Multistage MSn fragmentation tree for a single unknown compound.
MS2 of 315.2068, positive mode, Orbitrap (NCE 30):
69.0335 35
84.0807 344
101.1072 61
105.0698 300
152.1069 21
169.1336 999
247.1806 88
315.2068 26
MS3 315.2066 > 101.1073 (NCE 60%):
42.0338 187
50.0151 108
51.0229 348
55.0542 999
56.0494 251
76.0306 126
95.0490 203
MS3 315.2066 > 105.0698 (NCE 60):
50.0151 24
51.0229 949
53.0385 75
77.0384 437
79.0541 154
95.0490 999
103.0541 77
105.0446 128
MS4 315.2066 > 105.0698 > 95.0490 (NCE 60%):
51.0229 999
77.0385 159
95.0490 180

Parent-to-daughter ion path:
C19H27N2O2+ -(C14H14O2)-> C5H13N2+
C19H27N2O2+ -(C11H18N2O2)-> C8H9+
Which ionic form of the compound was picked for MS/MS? [M+H]+. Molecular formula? C19H26N2O2. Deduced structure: C1CN(C(=O)CC(C)c2ccccc2)CCC1NC(=O)C1CC1.
